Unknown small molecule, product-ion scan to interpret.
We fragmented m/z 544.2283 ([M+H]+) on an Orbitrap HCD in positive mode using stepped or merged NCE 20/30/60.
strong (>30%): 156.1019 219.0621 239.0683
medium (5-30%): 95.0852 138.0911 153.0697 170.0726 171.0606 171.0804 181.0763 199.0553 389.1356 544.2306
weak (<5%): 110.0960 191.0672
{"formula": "C28H31F6NO3", "name": "Autotaxin modulator 1", "smiles": "CC(c1ccc2ccc(OC3CCC(C(F)(F)F)CC3)c(C(F)(F)F)c2c1)N1C2CCC1CC(C(=O)O)C2"}
